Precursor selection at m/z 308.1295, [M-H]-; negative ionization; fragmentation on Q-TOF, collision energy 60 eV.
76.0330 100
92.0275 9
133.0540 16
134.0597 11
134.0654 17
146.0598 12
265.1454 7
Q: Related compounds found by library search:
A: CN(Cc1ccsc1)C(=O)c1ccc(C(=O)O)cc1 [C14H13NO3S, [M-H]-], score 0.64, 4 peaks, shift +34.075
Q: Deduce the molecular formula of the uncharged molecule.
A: C19H19NO3
Q: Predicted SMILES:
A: CN(C(=O)c1ccc(C(=O)O)cc1)C1CCc2ccccc2C1
